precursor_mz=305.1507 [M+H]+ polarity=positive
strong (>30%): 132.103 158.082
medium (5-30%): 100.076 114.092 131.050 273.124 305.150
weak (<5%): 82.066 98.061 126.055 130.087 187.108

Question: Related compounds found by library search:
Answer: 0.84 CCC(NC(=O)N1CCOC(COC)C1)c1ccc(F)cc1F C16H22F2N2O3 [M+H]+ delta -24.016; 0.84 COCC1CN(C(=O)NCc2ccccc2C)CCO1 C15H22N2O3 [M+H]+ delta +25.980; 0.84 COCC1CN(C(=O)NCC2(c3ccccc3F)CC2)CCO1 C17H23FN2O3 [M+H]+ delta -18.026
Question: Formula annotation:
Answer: C16H20N2O4
Question: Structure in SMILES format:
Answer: COCC1CC(O)CN1C(=O)NCc1coc2ccccc12
Question: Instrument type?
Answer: Bruker timsTOF Pro 2
Question: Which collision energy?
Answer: 20 eV
Question: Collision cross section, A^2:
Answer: 173.2
